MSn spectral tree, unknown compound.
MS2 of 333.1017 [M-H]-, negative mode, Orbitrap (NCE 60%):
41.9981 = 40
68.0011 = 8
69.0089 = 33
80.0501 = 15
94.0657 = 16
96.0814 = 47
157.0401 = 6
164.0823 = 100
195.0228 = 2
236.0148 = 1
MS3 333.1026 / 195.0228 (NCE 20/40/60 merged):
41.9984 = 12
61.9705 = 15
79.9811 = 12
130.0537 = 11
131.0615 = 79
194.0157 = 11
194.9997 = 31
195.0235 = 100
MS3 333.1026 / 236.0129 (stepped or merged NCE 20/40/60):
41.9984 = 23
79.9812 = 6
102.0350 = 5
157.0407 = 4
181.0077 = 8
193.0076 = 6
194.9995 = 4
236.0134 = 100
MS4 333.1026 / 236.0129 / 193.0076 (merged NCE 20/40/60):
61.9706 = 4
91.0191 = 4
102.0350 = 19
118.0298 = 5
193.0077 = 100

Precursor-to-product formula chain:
C15H17N4O3S-, minus C7H10N2O gives C8H7N2O2S-
C15H17N4O3S-, minus C6H11N gives C9H6N3O3S-, minus CHNO gives C8H5N2O2S-
1. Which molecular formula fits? C15H18N4O3S
2. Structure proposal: CCC(C#N)(CC)c1nc(Cc2cccc(S(N)(=O)=O)c2)no1
